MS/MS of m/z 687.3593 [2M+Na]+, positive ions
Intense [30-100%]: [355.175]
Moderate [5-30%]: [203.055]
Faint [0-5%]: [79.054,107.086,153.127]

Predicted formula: C17H24N4O3. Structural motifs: nitrile; pyrimidine. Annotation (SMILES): CCOC1CC(Nc2c(C#N)c(=O)n(C)c(=O)n2C)C12CCCC2. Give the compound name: 6-({3-ethoxyspiro[3.4]octan-1-yl}amino)-1,3-dimethyl-2,4-dioxo-1,2,3,4-tetrahydropyrimidine-5-carbonitrile. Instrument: Bruker timsTOF Pro 2. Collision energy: 60 eV. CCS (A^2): 277.7.
